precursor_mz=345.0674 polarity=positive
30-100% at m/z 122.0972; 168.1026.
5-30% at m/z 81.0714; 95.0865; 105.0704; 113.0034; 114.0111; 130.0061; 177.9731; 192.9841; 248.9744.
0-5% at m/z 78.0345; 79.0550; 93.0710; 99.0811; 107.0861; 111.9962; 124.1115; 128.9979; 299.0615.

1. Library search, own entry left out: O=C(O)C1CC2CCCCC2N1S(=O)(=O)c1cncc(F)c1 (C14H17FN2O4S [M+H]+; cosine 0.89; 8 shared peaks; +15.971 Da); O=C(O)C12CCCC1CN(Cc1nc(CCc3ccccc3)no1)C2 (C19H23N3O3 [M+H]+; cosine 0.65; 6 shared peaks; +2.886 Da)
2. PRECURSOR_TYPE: [M+H]+
3. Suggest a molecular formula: C14H17ClN2O4S
4. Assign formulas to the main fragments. 248.9744 C7H6ClN2O4S+, 177.9731 C5H5ClNO2S+, 168.1026 C9H14NO2+, 122.0972 C8H12N+, 114.0111 C5H5ClN+, 105.0704 C8H9+, 95.0865 C7H11+, 81.0714 C6H9+
5. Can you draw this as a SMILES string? O=C(O)C1CC2CCCCC2N1S(=O)(=O)c1cncc(Cl)c1
6. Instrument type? Bruker timsTOF Pro 2
7. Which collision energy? 40 eV
8. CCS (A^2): 175.1
